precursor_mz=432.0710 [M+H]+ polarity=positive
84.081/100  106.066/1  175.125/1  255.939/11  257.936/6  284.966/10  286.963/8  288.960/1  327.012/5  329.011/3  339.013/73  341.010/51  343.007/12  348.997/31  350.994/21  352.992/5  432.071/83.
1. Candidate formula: C21H19Cl2N3OS
2. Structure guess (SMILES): O=C(c1csc(-c2ccc(Cl)c(Cl)c2)n1)N1CCC(Nc2ccccc2)CC1
3. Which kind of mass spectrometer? Bruker timsTOF Pro 2
4. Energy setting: 20 eV
5. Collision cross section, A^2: 194.3
